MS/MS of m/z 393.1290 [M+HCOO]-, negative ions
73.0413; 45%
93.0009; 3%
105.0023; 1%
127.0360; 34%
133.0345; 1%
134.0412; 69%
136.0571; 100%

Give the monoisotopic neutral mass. 348.1319. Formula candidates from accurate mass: C11H25ClN2O8 (+2.5 ppm), C15H22F2N2O3S (-3.2 ppm), C12H24Cl2F2N4O (+3.7 ppm); 83 CHNOPSFCl formulas within 10 ppm. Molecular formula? C15H22F2N2O3S. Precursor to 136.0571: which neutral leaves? C8H16FNO5S. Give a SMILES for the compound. CCS(=O)(=O)CC(C)N(C)C(=O)NCCc1ccc(F)cc1F. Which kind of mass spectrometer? Bruker timsTOF Pro 2. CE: 60 eV. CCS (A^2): 185.1.
